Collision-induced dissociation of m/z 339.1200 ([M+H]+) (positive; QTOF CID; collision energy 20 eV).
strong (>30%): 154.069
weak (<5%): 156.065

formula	C16H22N2O2S2
precursor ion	C16H23N2O2S2+
smiles	Cc1nc(C(C)(C)NS(=O)(=O)CCc2ccccc2)sc1C
name	N-[2-(4,5-dimethyl-1,3-thiazol-2-yl)propan-2-yl]-2-phenylethane-1-sulfonamide
